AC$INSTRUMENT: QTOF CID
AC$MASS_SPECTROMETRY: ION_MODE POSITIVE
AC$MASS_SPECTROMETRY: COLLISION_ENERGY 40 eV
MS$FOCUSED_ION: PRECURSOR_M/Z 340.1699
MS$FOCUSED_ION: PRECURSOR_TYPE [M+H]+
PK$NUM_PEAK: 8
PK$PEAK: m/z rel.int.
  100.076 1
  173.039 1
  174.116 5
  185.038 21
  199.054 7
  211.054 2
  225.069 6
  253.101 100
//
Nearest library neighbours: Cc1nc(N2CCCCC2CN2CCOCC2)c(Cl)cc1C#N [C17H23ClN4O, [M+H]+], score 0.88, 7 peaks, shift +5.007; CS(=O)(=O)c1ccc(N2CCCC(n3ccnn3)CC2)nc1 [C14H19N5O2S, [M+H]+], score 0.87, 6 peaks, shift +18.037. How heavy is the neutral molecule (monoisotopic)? 339.1617. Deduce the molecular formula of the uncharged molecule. C16H25N3O3S. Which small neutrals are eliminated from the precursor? C4H9NO (morpholine) to 253.101. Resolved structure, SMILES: CS(=O)(=O)c1ccc(N2CCC(CN3CCOCC3)CC2)nc1.
